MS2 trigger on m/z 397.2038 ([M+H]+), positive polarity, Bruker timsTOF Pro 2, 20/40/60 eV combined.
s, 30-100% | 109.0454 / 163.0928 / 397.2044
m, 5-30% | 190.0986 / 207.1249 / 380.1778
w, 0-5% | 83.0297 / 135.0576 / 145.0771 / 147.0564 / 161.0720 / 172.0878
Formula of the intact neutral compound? C22H25FN4O2
Which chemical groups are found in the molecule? amide, aniline nitrogen, benzene ring, pyridine, piperazine, aryl fluoride
Structure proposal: NC(=O)c1cccnc1N1CCN(C(=O)C2(c3ccc(F)cc3)CCCC2)CC1
